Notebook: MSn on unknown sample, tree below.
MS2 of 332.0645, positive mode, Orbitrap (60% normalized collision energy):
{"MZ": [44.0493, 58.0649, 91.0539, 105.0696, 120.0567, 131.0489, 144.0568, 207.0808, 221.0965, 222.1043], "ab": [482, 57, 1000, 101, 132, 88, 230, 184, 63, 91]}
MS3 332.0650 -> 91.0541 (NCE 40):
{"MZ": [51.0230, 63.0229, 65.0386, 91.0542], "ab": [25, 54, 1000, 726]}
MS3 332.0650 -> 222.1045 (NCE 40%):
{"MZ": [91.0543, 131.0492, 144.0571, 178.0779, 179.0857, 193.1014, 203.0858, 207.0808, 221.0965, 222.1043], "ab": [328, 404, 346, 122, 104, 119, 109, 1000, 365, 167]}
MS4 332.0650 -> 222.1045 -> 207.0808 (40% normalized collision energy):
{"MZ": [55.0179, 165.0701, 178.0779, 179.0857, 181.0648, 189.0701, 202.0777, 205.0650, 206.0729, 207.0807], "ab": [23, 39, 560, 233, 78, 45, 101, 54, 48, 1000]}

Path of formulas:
C17H19BrNO+ -(C10H12BrNO)-> C7H7+
C17H19BrNO+ -(CH5BrN)-> C16H14O+ -(CH3)-> C15H11O+
{"adduct": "[M+H]+", "formula": "C17H18BrNO", "smiles": "CN1CCc2cc(Br)c(O)cc2C(c2ccccc2)C1"}
